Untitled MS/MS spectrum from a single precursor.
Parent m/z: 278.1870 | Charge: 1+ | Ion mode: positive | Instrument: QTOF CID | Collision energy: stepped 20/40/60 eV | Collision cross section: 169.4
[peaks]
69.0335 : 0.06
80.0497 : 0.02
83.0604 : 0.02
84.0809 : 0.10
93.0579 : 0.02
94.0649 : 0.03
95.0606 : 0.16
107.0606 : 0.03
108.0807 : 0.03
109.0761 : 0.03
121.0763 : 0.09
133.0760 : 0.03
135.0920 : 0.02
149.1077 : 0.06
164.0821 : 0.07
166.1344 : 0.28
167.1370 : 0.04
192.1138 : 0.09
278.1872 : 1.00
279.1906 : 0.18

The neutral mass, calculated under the [M+H]+ assumption, is 278.1870 - 1.0073 = 277.1797 Da.
Against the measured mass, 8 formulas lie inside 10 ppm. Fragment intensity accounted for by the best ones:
C8H23N9S 0.0 ppm, 29%
C12H24FN3O3 -1.6 ppm, 13%
C15H23N3O2 +2.5 ppm, 84%
C10H24ClN7 +5.6 ppm, 20%
C8H20FN9O +8.1 ppm, 68%
The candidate C15H23N3O2 wins on explained fragment intensity; error +2.5 ppm, RDBE 6.
Subformula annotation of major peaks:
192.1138 C10H14N3O+, loss of C5H10O
166.1344 C9H16N3+, loss of C6H8O2
164.0821 C8H10N3O+, loss of C7H14O
149.1077 C9H13N2+, loss of C6H11NO2
121.0763 C7H9N2+, loss of C8H15NO2
95.0606 C5H7N2+, loss of C10H17NO2
84.0809 C5H10N+, loss of C10H14N2O2; tetrahydropyridinium (piperidine type)
Candidate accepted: Cn1nccc1C1CCN(C(=O)CC2CCOC2)CC1, C15H23N3O2.
Because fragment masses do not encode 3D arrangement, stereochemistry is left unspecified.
